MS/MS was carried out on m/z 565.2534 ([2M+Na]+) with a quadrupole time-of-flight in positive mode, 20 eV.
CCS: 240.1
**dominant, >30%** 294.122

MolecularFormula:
C15H17N3O2
Annotate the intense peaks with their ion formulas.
294.122 C15H17N3NaO2+
